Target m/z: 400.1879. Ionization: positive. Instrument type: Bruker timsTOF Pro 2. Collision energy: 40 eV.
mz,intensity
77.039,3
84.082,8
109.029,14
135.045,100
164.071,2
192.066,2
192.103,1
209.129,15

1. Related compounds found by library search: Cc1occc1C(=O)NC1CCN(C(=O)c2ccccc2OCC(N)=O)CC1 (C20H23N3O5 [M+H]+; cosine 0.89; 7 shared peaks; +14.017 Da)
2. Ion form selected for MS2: [M+H]+
3. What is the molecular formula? C21H25N3O5
4. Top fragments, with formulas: 209.129 C11H17N2O2+; 135.045 C8H7O2+; 109.029 C6H5O2+; 84.082 C5H10N+
5. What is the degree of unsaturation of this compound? 11
6. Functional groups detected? amide, methoxy, benzene ring, piperidine, furan
7. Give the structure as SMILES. COc1ccccc1C(=O)NCC(=O)N1CCC(NC(=O)c2ccoc2C)CC1
